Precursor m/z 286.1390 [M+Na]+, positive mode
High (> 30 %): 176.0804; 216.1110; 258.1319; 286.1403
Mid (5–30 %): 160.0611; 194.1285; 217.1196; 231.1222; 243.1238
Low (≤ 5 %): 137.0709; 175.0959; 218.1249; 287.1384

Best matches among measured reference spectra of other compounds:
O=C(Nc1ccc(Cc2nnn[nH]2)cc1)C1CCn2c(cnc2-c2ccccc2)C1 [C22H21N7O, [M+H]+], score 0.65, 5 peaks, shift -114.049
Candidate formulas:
C11H17N7O (+1.2 ppm), C11H25N3S2 (+3.0 ppm), C10H22ClN5O (-5.7 ppm), C13H26ClNS (+8.9 ppm), C15H21NO3 (-9.0 ppm); 12 CHNOPSFCl formulas within 10 ppm
Formula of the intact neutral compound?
C11H17N7O
Elucidated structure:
CC(C)n1ccc(C(=O)NC(C)(C)c2nnn[nH]2)n1
Instrument:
Bruker timsTOF Pro 2
Collision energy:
20 eV
Collision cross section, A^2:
175.1
